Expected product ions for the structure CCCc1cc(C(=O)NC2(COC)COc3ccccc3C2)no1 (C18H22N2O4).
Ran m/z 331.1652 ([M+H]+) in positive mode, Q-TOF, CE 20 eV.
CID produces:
<peakList>
<ion mz="131.0495" height="25" ann="C9H7O+"/>
<ion mz="133.0653" height="4" ann="C9H9O+"/>
<ion mz="138.0557" height="3" ann="C7H8NO2+"/>
<ion mz="145.0652" height="60" ann="C10H9O+"/>
<ion mz="155.0821" height="7" ann="C7H11N2O2+"/>
<ion mz="177.0916" height="6" ann="C11H13O2+"/>
<ion mz="299.1392" height="100" ann="C17H19N2O3+"/>
<ion mz="331.1655" height="26" ann="C18H23N2O4+"/>
</peakList>
Collision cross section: 179.9
